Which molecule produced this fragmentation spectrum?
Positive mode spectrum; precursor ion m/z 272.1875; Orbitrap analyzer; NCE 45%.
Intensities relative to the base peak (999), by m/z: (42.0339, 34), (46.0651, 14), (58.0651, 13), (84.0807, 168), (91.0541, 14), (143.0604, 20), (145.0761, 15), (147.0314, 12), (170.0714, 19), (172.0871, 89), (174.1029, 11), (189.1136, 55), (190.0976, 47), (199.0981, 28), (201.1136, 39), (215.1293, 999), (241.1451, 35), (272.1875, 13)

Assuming [M+H]+, subtracting the adduct gives 272.1875 - 1.0073 = 271.1802 Da for the neutral.
Only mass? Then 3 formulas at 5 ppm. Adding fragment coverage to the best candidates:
C15H21N5 +1.9 ppm, 96%
C12H22FN5O -2.3 ppm, 15%
C14H26ClN3 -4.8 ppm, 14%
Record: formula C15H21N5; mass accuracy +1.9 ppm; RDBE 8; chosen by fragment support.
What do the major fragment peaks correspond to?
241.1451 C14H17N4+, loss of methylamine (CH5N)
215.1293 C12H15N4+, loss of C3H7N
201.1136 C11H13N4+, loss of C4H9N
189.1136 C10H13N4+, loss of C5H9N
172.0871 C10H10N3+, loss of C5H12N2
84.0807 C5H10N+, loss of C10H12N4
42.0339 C2H4N+, loss of C13H18N4
Likely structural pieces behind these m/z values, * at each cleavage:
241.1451 *CCN(CC*)c1nc(N(C)C)c2ccccc2n1
189.1136 *N(*)c1nc(N(C)C)c2ccccc2n1
172.0871 *c1nc(N(C)C)c2ccccc2n1
84.0807 *CCN(C)CC*
Pretty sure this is CN1CCN(c2nc(N(C)C)c3ccccc3n2)CC1 - formula checks out as C15H21N5.
